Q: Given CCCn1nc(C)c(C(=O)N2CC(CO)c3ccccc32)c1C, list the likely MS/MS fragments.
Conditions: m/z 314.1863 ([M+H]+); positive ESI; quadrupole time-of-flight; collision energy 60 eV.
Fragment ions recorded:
mz,abundance %,assignment
77.040,6,C6H5+
91.055,4,C7H7+
95.061,8,C5H7N2+
101.039,3,C8H5+
103.055,7,C8H7+
104.050,6,C7H6N+
105.034,3,
106.066,5,C7H8N+
116.050,3,C8H6N+
117.058,11,C8H7N+
118.065,6,C8H8N+
120.082,4,C8H10N+
122.048,5,C6H6N2O+
123.056,100,C6H7N2O+
128.050,24,C9H6N+
130.066,14,C9H8N+
132.045,20,C8H6NO+
132.081,7,C9H10N+
133.052,12,C8H7NO+
134.060,5,C8H8NO+
